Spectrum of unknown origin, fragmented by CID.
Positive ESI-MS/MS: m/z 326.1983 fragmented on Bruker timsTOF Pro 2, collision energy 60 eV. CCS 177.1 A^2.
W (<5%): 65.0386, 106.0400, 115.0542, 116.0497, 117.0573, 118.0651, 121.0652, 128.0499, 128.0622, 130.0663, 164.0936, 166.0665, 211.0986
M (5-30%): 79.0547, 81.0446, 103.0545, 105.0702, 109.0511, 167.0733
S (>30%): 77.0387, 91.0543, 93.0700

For [M+H]+ the neutral molecule weighs 326.1983 - 1.0073 = 325.1910.
Within 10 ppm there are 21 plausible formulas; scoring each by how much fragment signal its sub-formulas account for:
C15H24FN5O2 -1.2 ppm, 98%
C18H23N5O +2.3 ppm, 99%
C15H27N5OS -8.0 ppm, 96%
Result: C18H23N5O (+2.3 ppm, RDBE 10). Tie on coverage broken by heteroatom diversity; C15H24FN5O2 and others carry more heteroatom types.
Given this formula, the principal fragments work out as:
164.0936 C7H10N5+, loss of C11H14O
121.0652 C8H9O+, loss of C10H15N5
105.0702 C8H9+, loss of C10H15N5O
103.0545 C8H7+, loss of C10H17N5O
93.0700 C7H9+, loss of C11H15N5O
91.0543 C7H7+, loss of C11H17N5O; benzyl/tropylium
79.0547 C6H7+, loss of C12H17N5O
77.0387 C6H5+, loss of C12H19N5O; phenyl
Give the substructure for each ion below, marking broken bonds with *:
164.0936 *Nc1c(C)c(C)nc2ncnn12
121.0652 *Cc1ccccc1CO*
105.0702 *Cc1ccccc1C*
103.0545 *Cc1ccccc1C*
Taken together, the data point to Cc1nc2ncnn2c(NCc2ccccc2COC(C)C)c1C (C18H23N5O).
